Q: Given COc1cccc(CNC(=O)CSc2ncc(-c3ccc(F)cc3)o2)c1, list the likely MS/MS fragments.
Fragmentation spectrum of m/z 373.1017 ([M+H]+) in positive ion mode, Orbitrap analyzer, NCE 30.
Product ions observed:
>30%: 176.0506,121.0647 [C8H9O+]
5-30%: 236.0178 [C11H7FNO2S+]
<5%: 356.0747 [C19H15FNO3S+]
